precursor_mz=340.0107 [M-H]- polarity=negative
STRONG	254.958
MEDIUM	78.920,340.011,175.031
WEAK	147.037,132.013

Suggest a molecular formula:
C13H13BrFN3O2
Precursor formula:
C13H12BrFN3O2-
For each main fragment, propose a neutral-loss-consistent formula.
254.958 C9H5BrFN2O-, 175.031 C9H4FN2O-, 78.920 Br-
Assigned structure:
O=c1[nH]c(CC(=O)NC(C)C)nc2cc(F)c(Br)cc12
Instrument:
Bruker timsTOF Pro 2
Energy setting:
20/40/60 eV combined
Collision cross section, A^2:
167.7
